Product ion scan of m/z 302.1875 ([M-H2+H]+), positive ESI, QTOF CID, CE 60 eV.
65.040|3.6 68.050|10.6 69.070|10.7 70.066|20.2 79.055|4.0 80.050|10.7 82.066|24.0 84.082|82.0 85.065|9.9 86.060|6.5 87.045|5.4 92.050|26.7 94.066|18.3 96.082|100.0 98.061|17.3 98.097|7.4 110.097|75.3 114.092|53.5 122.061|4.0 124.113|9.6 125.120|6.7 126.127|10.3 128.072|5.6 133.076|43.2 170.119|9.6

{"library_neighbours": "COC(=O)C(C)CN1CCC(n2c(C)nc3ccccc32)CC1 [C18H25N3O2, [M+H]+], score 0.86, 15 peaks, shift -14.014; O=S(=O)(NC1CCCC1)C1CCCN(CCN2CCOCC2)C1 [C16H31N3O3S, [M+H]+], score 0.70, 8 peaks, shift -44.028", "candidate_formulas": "C15H30NO3P (-1.5 ppm), C10H25N9S (+1.7 ppm), C17H25N3O2 (+3.9 ppm), C14H29N3O2S (-7.2 ppm); 12 CHNOPSFCl formulas within 10 ppm", "formula": "C17H25N3O2", "fragments": "133.076 C8H9N2+; 114.092 C6H12NO+; 110.097 C7H12N+; 96.082 C6H10N+; 84.082 C5H10N+", "diagnostic_ions": "84.082 = tetrahydropyridinium (piperidine type), 70.066 = pyrrolinium (proline/pyrrolidine immonium)", "groups": "amide, secondary amine, pyridine, piperidine, pyrrolidine", "smiles": "Cc1ccn(CC(=O)N2CCCCC2C2CCNC2)c(=O)c1"}
